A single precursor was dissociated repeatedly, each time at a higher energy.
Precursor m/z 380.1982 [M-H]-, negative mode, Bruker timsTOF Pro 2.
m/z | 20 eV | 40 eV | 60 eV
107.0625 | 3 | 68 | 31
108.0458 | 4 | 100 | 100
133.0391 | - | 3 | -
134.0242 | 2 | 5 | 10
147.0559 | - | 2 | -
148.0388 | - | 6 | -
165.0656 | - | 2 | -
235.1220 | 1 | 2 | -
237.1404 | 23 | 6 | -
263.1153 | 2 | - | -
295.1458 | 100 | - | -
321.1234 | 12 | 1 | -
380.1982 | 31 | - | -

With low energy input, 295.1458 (C18H19N2O2-) is the prominent product ion; with high energy input, 108.0458 (C6H6NO-) is.
Predicted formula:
C22H27N3O3
Suggested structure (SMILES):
N(C(=O)NCCC)c1cccc(OCC(=O)NC2CCCc3ccccc32)c1
Known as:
2-{3-[(propylcarbamoyl)amino]phenoxy}-N-(1,2,3,4-tetrahydronaphthalen-1-yl)acetamide
